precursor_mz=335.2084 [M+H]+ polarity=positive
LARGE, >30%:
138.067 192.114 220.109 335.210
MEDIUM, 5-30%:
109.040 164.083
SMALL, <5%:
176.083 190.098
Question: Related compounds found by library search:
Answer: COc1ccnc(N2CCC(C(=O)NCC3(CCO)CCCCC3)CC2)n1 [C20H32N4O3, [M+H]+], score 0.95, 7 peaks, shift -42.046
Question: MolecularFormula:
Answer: C17H26N4O3
Question: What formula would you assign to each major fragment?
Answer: 220.109 C11H14N3O2+; 192.114 C10H14N3O+; 190.098 C10H12N3O+; 164.083 C8H10N3O+; 138.067 C6H8N3O+; 109.040 C5H5N2O+
Question: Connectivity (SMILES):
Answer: COc1ccnc(N2CCC(C(=O)N(C)CC3CCOC3)CC2)n1
Question: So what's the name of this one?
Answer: 1-(4-methoxypyrimidin-2-yl)-N-methyl-N-[(oxolan-3-yl)methyl]piperidine-4-carboxamide
Question: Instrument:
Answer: Bruker timsTOF Pro 2
Question: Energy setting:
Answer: stepped 20/40/60 eV
Question: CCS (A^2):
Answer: 170.1
